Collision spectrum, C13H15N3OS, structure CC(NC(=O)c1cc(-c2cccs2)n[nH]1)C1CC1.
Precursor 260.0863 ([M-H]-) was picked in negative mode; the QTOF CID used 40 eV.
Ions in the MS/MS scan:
big peaks [above 30% of base peak]	65.015 107.992 149.017
mid-size peaks [5-30%]	82.996
small peaks [below 5%]	64.006 80.981
Collision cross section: 167.2
